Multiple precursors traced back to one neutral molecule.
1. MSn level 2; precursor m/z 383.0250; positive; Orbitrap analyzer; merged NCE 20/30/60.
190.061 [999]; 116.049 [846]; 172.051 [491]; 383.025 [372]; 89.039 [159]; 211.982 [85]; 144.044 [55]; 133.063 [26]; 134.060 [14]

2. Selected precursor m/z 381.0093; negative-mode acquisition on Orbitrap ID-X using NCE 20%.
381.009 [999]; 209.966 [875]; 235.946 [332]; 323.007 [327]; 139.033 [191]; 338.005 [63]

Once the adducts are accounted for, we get 382.0177 from 383.0250 as [M+H]+, 382.0166 from 381.0093 as [M-H]-.
Question: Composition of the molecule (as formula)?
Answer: C16H11BrN6O
Question: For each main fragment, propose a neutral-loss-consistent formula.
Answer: from the [M+H]+ precursor, 211.982 C7H7BrN3+, 172.051 C9H6N3O+
Question: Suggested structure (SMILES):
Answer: O=C(Nc1n[nH]c2cc(Br)ccc12)c1cc(-c2cccnc2)n[nH]1
